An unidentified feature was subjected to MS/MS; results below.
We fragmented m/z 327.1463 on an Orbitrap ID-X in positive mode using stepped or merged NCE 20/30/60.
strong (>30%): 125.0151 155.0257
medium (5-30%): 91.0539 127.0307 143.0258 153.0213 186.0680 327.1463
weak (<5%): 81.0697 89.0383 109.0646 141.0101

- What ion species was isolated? [M+H]+
- What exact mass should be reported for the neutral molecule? 326.1397
- what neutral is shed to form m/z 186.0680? C7H11NO2
- Suggest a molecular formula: C16H23ClN2O3
- Sum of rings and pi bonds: 6
- Detected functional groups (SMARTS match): methoxy, urea, benzene ring, aryl chloride
- Can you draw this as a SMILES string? COc1ccc(Cl)cc1CN(C)C(=O)NC1CCCOCC1
